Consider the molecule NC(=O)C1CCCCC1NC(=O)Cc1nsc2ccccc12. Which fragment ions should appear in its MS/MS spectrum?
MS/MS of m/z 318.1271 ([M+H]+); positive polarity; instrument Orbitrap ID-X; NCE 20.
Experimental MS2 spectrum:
mz,Abundance
109.0647,100
301.1006,65
175.0325,11
193.0430,8
176.0166,8
81.0698,4
126.0912,3
